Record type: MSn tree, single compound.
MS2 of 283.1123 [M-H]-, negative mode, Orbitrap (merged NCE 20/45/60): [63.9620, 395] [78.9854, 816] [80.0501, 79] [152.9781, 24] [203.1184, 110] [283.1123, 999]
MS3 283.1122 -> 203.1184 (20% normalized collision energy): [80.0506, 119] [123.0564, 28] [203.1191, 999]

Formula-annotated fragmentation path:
C13H19N2O3S- -(CH4O2S)-> C12H15N2O-
1. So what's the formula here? C13H20N2O3S
2. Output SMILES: Cc1[nH]ccc1C(=O)N1CCCC(S(C)(=O)=O)CC1
